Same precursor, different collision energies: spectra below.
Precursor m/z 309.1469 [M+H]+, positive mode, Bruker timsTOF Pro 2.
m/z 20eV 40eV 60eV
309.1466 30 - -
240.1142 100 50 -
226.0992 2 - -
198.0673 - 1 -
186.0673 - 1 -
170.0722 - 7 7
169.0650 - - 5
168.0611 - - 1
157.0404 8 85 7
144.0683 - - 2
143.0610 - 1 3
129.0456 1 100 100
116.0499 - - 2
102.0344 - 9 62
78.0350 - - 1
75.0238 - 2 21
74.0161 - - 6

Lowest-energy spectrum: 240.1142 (C14H14N3O+) on top. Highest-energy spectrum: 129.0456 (C8H5N2+) on top.
Fragments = 240.1142 C14H14N3O+; 157.0404 C9H5N2O+; 129.0456 C8H5N2+
Formula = C16H16N6O
Smiles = O=C(c1ccnc2ccncc12)N1CCCC1Cn1ccnn1
